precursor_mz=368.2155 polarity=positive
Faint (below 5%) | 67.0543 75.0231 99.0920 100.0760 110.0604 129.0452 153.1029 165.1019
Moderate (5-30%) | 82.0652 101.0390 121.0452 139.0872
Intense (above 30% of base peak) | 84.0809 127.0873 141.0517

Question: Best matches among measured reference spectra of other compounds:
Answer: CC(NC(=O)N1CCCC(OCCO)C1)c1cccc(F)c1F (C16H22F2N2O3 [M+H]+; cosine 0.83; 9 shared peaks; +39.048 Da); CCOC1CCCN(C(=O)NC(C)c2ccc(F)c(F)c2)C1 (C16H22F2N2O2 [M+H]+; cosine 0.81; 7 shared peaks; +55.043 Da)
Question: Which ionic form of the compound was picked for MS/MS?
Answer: [M+H]+
Question: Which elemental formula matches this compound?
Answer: C19H27F2N3O2
Question: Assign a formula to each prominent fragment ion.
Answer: 141.0517 C8H7F2+, 127.0873 C6H11N2O+, 121.0452 C8H6F+, 101.0390 C8H5+, 99.0920 C5H11N2+, 84.0809 C5H10N+, 82.0652 C5H8N+, 67.0543 C5H7+
Question: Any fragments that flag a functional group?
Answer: 84.0809 = tetrahydropyridinium (piperidine type)
Question: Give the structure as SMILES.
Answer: CC(NC(=O)N1CCCC(NC2CCOCC2)C1)c1ccc(F)cc1F
Question: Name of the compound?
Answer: N-[(1S)-1-(2,4-difluorophenyl)ethyl]-3-[(oxan-4-yl)amino]piperidine-1-carboxamide
Question: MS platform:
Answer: Bruker timsTOF Pro 2
Question: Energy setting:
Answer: 60 eV
Question: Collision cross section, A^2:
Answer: 184.7
